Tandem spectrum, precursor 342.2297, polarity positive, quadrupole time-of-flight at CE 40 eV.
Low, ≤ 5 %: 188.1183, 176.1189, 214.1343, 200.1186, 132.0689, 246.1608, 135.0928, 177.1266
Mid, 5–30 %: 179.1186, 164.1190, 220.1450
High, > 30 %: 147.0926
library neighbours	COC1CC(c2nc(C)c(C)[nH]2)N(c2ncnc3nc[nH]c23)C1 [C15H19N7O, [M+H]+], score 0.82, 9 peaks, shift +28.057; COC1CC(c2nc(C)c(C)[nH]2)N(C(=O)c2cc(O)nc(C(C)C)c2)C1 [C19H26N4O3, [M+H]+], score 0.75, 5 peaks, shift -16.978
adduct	[M+H]+
formula	C19H27N5O
precursor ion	C19H28N5O+
smiles	n1c(C)nc(N2CC(OC)CC2c2nc(C)c(C)[nH]2)c2c1CCCC2
